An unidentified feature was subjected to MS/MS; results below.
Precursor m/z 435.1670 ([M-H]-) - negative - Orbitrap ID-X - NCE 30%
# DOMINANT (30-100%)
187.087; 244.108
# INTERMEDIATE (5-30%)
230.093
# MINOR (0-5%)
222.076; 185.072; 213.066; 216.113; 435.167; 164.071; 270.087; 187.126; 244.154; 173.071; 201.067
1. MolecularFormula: C23H24N4O5
2. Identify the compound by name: ETHYL 3-(2-{3-[2-(METHYLCARBAMOYL)ETHYL]-2-OXO-1,2-DIHYDROQUINOXALIN-1-YL}ACETAMIDO)BENZOATE
3. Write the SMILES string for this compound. CCOC(=O)c1cccc(NC(=O)Cn2c(=O)c(CCC(=O)NC)nc3ccccc32)c1
